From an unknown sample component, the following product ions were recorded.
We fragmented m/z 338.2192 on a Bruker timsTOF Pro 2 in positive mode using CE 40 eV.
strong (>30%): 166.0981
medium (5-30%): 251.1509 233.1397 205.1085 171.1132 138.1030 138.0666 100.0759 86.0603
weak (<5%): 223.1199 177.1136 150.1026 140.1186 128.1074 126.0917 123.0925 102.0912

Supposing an [M+H]+ ion, M works out to 338.2192 - 1.0073 = 337.2119 Da.
Only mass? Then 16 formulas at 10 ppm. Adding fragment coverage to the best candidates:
C16H27N5O3 +1.6 ppm, 100%
C13H28FN5O4 -1.8 ppm, 79%
C14H24FN9 -5.8 ppm, 85%
C16H27F4N3 -6.5 ppm, 73%
With C16H27N5O3, the peak at m/z 171.1132 becomes C8H15N2O2+; with C14H24FN9 it stays unassigned.
Fragment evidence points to C16H27N5O3; deviation +1.6 ppm, 6 rings plus double bonds.
Annotated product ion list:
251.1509 C12H19N4O2+, loss of morpholine (C4H9NO)
233.1397 C12H17N4O+, loss of C4H11NO2
205.1085 C10H13N4O+, loss of C6H15NO2
171.1132 C8H15N2O2+, loss of C8H13N3O
166.0981 C8H12N3O+, loss of C8H16N2O2
138.1030 C7H12N3+, loss of C9H16N2O3
138.0666 C6H8N3O+, loss of C10H20N2O2
100.0759 C5H10NO+, loss of C11H18N4O2; methylene-morpholinium
86.0603 C4H8NO+, loss of C12H20N4O2
Proposed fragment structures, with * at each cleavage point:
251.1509 *CCCNC(=O)C(=O)Nc1c(C)nn(CC)c1C
171.1132 *C(=O)NCCCN1CCOCC1
166.0981 *C(=O)Nc1c(C)nn(CC)c1C
138.1030 *Nc1c(C)nn(CC)c1C
Solution: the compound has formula C16H27N5O3 and SMILES CCn1nc(C)c(NC(=O)C(=O)NCCCN2CCOCC2)c1C.
